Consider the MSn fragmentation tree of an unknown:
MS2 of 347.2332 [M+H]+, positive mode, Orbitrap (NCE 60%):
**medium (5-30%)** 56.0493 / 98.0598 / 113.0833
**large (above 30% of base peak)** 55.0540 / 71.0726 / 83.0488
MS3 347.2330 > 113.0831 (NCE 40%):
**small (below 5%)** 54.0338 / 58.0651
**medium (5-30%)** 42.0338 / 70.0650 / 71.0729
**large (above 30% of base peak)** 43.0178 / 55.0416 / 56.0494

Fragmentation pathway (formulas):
C20H31N2O3+ -(C14H20NO2)-> C6H11NO+
1. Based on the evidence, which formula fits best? C20H30N2O3
2. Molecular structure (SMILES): C1CN(C(=O)COc2cccc(C(C)C)c2)CC2(CCOC2)N1CC
